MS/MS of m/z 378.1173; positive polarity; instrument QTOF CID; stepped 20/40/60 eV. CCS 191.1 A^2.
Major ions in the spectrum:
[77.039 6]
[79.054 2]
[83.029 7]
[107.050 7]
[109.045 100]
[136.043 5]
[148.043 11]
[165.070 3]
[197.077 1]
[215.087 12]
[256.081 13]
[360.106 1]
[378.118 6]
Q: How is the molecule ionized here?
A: [M+H]+
Q: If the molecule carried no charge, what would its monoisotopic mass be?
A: 377.1097
Q: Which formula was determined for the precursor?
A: C19H21FNO4S+
Q: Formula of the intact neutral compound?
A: C19H20FNO4S
Q: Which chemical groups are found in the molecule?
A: amide, benzene ring, aryl fluoride
Q: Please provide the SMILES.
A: O=C(COc1ccccc1)N(Cc1cccc(F)c1)C1CCS(=O)(=O)C1
